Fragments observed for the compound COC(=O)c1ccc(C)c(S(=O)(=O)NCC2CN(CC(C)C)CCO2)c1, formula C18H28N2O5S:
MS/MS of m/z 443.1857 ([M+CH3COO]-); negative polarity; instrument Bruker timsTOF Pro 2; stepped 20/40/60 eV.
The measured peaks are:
strong (>30%): 341.116 [C15H21N2O5S-] 383.164 [C18H27N2O5S-]
medium (5-30%): 228.034 [C9H10NO4S-] 443.186
weak (<5%): 149.060 [C9H9O2-] 164.072 213.024 [C9H9O4S-]
Ion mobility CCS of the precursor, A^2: 212.6
